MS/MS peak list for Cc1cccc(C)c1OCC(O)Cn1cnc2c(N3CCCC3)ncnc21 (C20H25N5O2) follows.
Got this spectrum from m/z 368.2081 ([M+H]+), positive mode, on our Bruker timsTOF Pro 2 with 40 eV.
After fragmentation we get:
strong (>30%): 230.140 203.117
medium (5-30%): 368.208 202.109 190.109
weak (<5%): 246.135
